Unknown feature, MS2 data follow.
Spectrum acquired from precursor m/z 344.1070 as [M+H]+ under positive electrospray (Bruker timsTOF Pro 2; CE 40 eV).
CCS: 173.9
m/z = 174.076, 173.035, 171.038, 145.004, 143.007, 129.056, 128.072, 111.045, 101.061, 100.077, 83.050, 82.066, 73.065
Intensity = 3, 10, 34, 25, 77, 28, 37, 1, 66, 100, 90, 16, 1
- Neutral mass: 343.0987
- Formula: C16H19ClFNO4
- Candidate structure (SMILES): OC(=O)C1OC(C(=O)NC(C)(C)c2cccc(Cl)c2F)CC1C
